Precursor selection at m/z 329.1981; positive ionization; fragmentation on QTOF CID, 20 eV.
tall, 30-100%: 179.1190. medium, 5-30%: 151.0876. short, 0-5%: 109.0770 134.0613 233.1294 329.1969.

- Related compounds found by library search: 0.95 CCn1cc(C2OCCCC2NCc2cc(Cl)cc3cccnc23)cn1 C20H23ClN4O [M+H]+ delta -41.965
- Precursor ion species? [M+H]+
- What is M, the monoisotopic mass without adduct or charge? 328.1899
- what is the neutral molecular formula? C18H24N4O2
- Exercise: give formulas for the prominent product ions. 233.1294 C13H17N2O2+, 179.1190 C10H15N2O+, 151.0876 C8H11N2O+
- Substructures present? amide, pyridine, pyrazole
- Structure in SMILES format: CCc1ccnc(C(=O)NC2CCCOC2c2cnn(CC)c2)c1
